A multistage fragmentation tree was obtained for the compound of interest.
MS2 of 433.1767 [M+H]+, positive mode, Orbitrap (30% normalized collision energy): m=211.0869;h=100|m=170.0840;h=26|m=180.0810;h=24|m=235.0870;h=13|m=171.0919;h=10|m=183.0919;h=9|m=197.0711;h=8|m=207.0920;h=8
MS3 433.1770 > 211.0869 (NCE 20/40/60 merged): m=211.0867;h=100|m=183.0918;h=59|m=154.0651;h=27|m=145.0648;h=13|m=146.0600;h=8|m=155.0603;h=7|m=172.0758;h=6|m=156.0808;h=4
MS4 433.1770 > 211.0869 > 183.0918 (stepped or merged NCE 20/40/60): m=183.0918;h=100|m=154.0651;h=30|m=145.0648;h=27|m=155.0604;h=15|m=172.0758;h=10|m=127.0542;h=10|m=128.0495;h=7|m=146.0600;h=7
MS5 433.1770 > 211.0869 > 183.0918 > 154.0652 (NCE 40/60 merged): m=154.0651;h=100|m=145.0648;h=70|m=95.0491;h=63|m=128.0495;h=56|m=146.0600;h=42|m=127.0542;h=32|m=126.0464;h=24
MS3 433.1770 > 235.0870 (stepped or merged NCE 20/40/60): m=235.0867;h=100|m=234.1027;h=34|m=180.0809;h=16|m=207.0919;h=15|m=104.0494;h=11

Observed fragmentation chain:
C26H21N6O+ -(C13H10N4)-> C13H11N2O+ -(CO)-> C12H11N2+ -(CH3N)-> C11H8N+
1. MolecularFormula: C26H20N6O
2. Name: IWP-O1
3. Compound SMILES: c1cc(-c2ccccc2)cnc1NC(=O)Cn1nnc(-c2ccncc2)c1-c1ccccc1
